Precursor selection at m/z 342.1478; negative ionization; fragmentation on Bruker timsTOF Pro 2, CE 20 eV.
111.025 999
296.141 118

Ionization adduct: [M+HCOO]-. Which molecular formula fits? C14H20FN3O3. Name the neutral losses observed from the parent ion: CH2O2 (formic acid from the adduct) to 296.141. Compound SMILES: CC(C)(CNC(=O)NCCOc1cccc(F)c1)C(N)=O.
